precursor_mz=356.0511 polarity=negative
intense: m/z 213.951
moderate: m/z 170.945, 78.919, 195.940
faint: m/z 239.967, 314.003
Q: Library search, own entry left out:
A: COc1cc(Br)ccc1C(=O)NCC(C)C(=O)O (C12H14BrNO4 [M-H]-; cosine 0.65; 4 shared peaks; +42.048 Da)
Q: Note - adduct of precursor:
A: [M-H]-
Q: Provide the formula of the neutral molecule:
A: C15H20BrNO4
Q: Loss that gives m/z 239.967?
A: C6H12O2
Q: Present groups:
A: carboxylic acid; amide; benzene ring; aryl bromide
Q: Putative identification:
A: 3-{[4-bromo-2-(propan-2-yloxy)phenyl]formamido}-2-methylbutanoic acid
Q: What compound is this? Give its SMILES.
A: CC(C)Oc1cc(Br)ccc1C(=O)NC(C)C(C)C(=O)O
Q: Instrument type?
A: Bruker timsTOF Pro 2
Q: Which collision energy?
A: 40 eV
Q: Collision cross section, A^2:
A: 177.8
